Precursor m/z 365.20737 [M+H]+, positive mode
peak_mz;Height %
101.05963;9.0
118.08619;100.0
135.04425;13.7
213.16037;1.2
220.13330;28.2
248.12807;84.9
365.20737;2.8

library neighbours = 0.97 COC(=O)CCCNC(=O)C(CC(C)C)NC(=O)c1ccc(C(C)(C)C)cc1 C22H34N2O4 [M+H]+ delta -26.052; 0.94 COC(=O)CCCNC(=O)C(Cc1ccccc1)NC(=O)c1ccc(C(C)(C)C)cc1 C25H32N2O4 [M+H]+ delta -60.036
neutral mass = 364.1998
formula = C19H28N2O5
precursor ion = C19H29N2O5+
smiles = COC(=O)CCCNC(=O)C(CC(C)C)NC(=O)c1ccc(OC)cc1
instrument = Orbitrap ID-X
collision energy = NCE 15
